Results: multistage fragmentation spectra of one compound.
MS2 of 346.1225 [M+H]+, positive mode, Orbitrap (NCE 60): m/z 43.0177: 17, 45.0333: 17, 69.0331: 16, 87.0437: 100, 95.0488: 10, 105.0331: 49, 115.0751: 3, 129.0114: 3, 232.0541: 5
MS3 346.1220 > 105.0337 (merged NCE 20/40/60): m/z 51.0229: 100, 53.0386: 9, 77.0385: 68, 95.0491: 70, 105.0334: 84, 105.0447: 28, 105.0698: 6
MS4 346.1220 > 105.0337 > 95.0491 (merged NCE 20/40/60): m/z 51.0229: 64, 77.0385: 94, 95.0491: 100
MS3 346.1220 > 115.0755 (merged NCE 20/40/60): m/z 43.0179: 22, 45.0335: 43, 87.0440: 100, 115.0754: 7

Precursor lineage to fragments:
C17H20N3O3S+ -(C10H15N3O2S)-> C7H5O+
C17H20N3O3S+ -(C11H9N3OS)-> C6H11O2+
Q: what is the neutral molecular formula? C17H19N3O3S
Inferred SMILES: CCOC(=O)CCCSc1ccc(NC(=O)c2ccccc2)nn1
